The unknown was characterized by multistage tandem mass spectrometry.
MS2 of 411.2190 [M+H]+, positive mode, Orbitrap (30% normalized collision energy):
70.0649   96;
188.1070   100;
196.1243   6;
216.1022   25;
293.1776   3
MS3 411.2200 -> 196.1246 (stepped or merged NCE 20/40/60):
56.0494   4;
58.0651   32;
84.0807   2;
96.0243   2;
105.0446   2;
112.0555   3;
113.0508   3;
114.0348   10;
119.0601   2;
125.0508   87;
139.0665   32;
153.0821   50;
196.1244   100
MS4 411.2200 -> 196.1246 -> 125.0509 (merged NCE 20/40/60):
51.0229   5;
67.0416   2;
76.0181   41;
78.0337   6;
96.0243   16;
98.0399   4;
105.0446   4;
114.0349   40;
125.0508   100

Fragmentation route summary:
C23H28FN4O2+ -(C13H13NO2)-> C10H15FN3+ -(C4H9N)-> C6H6FN2+
Best-fit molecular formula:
C23H27FN4O2
Proposed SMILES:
O=C(C1CCCN1C(=O)Cc1ccccc1)N1CCCN(c2ncccc2F)CC1
